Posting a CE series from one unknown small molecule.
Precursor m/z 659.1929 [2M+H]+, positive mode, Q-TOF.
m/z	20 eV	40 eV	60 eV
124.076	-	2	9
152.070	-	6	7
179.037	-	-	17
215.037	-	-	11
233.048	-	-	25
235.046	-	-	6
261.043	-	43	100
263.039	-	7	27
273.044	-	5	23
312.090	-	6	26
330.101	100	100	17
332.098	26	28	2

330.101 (C17H17ClN3O2+) is most intense at low collision energy but is overtaken by 261.043 (C13H10ClN2O2+) at high collision energy.
Formula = C17H16ClN3O2
Smiles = O=C(Nc1ccc(Cl)c2cccnc12)C1CC(=O)N(C2CC2)C1
Name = N-(5-chloroquinolin-8-yl)-1-cyclopropyl-5-oxopyrrolidine-3-carboxamide
